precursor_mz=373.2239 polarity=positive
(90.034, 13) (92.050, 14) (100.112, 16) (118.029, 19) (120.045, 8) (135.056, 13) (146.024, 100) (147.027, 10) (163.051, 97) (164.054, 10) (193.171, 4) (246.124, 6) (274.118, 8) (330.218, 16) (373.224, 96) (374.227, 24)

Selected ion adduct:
[M+H]+
Possible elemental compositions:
C20H28N4O3 (+1.3 ppm), C10H26F2N10O3 (+2.4 ppm), C10H29FN10O2S (-3.6 ppm), C19H33ClN2O3 (-3.6 ppm), C19H32O7 (+4.9 ppm); 49 CHNOPSFCl formulas within 10 ppm
What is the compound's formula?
C20H28N4O3
Hydrogen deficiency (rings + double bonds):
9
Report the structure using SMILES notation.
CC1CCCN(C(=O)C2CCN(C(=O)c3cccc(NC(N)=O)c3)CC2)C1
Instrument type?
Bruker timsTOF Pro 2
Energy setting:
20/40/60 eV combined
CCS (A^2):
192.5
